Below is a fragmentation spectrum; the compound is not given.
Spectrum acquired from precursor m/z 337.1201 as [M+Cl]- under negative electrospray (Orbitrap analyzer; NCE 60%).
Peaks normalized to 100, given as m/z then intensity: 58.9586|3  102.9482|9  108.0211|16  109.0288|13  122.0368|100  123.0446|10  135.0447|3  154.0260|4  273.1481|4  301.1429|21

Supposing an [M+Cl]- ion, M works out to 337.1201 - 34.9694 = 302.1507 Da.
Got 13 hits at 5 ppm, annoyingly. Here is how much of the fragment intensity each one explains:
C12H23N4O3P -0.3 ppm, 94%
C13H23ClN4O2 -0.8 ppm, 92%
C18H22O4 -3.7 ppm, 94%
Parsimony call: C18H22O4 (-3.7 ppm, RDBE 8) beats C12H23N4O3P, which covers the fragments equally but needs more heteroatom kinds.
Product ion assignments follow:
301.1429 C18H21O4-, loss of hydrogen chloride (ClH)
123.0446 C7H7O2-, loss of C11H15ClO2
122.0368 C7H6O2-, loss of C11H16ClO2
109.0288 C6H5O2-, loss of C12H17ClO2
108.0211 C6H4O2-, loss of C12H18ClO2
Assigned: Masoprocol / C18H22O4 / CC(Cc1ccc(O)c(O)c1)C(C)Cc1ccc(O)c(O)c1
Biosynthetic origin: Shikimates and Phenylpropanoids > Lignans
Which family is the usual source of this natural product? Zygophyllaceae
